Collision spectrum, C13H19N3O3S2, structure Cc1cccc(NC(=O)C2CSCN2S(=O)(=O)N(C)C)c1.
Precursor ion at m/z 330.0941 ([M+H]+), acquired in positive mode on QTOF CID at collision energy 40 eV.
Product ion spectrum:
86.006 211
88.022 692
91.055 363
104.017 319
106.066 745
108.012 999
118.066 220
120.081 688
134.061 280
162.092 104
175.087 156
CCS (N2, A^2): 174.2
